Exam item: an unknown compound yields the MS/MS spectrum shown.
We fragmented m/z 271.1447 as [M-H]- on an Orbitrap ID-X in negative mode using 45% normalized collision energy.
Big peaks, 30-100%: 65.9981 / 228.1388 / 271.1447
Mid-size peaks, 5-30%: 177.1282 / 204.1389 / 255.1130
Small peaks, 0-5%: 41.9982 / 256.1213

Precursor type [M-H]-; M(neutral) = 271.1447 + 1.0073 = 272.1520 Da.
Note: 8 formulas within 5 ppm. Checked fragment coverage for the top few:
C16H20N2O2 -1.8 ppm, 100%
C7H22FN6O2P -2.3 ppm, 64%
C8H22ClFN6O -2.9 ppm, 61%
best_formula=C16H20N2O2 ppm_error=-1.8 rdbe=8
Annotated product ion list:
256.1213 C15H16N2O2-, loss of a methyl radical (CH3)
255.1130 C15H15N2O2-, loss of CH4
228.1388 C15H18NO-, loss of isocyanic acid (CHNO)
204.1389 C13H18NO-, loss of C3HNO
177.1282 C12H17O-, loss of C4H2N2O
65.9981 C3NO-, loss of C13H19NO
41.9982 CNO-, loss of C15H19NO; cyanate
Answer: C16H20N2O2, C(#N)C(=Cc1cc(C(C)C)c(O)c(C(C)C)c1)C(N)=O
What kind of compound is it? Phenylpropanoids and polyketides > Cinnamic acids and derivatives > Hydroxycinnamic acids and derivatives
